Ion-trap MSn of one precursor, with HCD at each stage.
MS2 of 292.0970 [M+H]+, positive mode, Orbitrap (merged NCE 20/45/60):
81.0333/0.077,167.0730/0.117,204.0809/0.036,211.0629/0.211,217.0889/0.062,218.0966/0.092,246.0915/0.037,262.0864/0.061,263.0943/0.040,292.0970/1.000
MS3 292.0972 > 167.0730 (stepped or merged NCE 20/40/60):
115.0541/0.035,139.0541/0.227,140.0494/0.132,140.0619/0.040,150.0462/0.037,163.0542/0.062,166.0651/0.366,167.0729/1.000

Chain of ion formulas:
C18H14NO3+ -(C6H5O3)-> C12H9N+
FORMULA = C18H13NO3
SMILES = O=C(O)c1c2c(nc3ccccc13)C(=Cc1ccco1)CC2
